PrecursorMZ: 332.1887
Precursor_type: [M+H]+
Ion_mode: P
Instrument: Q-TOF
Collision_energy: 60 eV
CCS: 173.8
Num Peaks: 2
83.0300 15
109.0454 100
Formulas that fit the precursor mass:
C17H22FN5O (+1.8 ppm), C15H27FN3O2P (-3.2 ppm), C14H26FN5OS (-8.4 ppm); 25 CHNOPSFCl formulas within 10 ppm
Predicted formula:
C17H22FN5O
Identify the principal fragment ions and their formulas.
109.0454 C7H6F+
Substructure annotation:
amide; tertiary amine; benzene ring; aryl fluoride
Putative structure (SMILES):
CC(C(=O)N1CCCN(Cc2ccc(F)cc2)CC1)n1cncn1
